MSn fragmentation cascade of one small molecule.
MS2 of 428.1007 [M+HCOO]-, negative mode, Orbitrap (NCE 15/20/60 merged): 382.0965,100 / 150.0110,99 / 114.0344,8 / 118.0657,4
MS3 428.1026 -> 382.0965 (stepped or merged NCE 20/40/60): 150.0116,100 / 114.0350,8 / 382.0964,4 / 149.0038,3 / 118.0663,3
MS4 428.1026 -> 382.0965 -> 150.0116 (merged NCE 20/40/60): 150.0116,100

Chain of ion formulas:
C21H19ClN3O5- -(CH2O2)-> C20H17ClN3O3- -(C12H12N2O3)-> C8H5ClN-
Formula: C20H18ClN3O3
Smiles: CC(NC(=O)c1cc2cc(Cl)ccc2[nH]1)c1cccc(N2CCOC2=O)c1
